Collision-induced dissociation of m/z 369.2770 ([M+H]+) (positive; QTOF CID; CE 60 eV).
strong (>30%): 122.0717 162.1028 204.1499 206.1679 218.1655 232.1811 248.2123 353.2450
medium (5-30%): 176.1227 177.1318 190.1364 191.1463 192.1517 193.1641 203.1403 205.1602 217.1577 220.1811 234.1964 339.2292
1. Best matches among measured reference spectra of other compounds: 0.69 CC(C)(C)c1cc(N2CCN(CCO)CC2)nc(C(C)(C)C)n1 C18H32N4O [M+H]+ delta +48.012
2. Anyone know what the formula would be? C21H32N6
3. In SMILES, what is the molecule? CC1CN(c2cc(C(C)(C)C)nc(C(C)(C)C)n2)CCN1c1cnccn1
